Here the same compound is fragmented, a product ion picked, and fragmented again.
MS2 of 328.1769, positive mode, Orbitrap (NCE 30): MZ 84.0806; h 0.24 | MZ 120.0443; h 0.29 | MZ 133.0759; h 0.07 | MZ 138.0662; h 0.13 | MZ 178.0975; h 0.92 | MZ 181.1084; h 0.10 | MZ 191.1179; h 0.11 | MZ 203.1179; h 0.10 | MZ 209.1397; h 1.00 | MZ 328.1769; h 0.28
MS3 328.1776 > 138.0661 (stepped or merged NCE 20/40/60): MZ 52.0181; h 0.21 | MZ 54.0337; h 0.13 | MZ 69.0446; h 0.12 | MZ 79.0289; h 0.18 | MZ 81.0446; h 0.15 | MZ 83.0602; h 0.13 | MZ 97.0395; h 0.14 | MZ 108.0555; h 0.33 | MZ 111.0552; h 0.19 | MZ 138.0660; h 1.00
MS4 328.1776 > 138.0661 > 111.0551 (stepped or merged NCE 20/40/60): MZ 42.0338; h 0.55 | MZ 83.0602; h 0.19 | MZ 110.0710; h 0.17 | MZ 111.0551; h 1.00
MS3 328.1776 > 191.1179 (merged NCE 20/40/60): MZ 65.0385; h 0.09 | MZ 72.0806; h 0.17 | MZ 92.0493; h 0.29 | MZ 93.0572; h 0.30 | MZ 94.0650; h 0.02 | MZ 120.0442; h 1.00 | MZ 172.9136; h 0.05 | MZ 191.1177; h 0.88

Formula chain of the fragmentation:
C17H22N5O2+ -(C11H14N2O)-> C6H8N3O+ -(CHN)-> C5H7N2O+
C17H22N5O2+ -(C6H7N3O)-> C11H15N2O+
- What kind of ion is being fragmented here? [M+H]+
- Top-ranked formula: C17H21N5O2
- What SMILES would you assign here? COc1nccnc1N1CCC(N(C)C(=O)Cc2cccnc2)C1
